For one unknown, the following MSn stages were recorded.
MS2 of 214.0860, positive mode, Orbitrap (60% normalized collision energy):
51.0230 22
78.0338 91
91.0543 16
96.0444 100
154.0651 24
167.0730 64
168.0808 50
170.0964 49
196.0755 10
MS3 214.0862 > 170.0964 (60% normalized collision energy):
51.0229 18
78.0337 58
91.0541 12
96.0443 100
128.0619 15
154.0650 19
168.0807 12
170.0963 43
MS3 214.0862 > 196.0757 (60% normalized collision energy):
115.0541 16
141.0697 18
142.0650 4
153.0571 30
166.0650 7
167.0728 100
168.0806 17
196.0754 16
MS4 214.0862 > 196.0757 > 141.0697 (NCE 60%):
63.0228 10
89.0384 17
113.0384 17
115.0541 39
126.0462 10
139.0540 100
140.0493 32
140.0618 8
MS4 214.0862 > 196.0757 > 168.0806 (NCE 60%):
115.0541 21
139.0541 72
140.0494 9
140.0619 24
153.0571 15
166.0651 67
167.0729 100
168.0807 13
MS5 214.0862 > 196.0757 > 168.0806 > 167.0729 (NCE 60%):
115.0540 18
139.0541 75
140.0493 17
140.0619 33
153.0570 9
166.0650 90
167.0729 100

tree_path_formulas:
C13H12NO2+ -(CO2)-> C12H12N+
C13H12NO2+ -(H2O)-> C13H10NO+ -(C2HNO)-> C11H9+
C13H12NO2+ -(H2O)-> C13H10NO+ -(CO)-> C12H10N+ -(H)-> C12H9N+
adduct: [M+H]+
formula: C13H11NO2
smiles: Cc1c(C(=O)O)cccc1-c1ccccn1
name: 2-methyl-3-(pyridin-2-yl)benzoic acid
